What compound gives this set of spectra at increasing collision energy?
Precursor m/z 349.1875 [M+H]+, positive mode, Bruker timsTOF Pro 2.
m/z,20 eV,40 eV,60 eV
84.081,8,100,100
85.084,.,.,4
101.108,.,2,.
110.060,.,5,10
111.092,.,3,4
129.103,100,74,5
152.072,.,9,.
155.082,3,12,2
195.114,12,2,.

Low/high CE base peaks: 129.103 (C6H13N2O+) / 84.081 (C5H10N+).
Q: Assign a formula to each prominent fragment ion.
195.114 C10H15N2O2+; 155.082 C7H11N2O2+; 129.103 C6H13N2O+; 110.060 C6H8NO+; 84.081 C5H10N+
Molecular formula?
C17H24N4O4
Proposed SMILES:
CC(=O)Nc1cccc(OCCNC(=O)NC2CCCCNC2=O)c1
Name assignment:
N-[3-(2-{[(2-oxoazepan-3-yl)carbamoyl]amino}ethoxy)phenyl]acetamide
